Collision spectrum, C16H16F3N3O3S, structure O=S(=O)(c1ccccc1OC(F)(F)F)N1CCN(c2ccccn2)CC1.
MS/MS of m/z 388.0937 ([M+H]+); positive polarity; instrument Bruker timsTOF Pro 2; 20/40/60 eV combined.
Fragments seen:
**> 30 %** 95.061,388.095
**5–30 %** 78.034,107.061,119.061,121.077,133.077
**≤ 5 %** 94.053
Ion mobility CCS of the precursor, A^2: 175.4
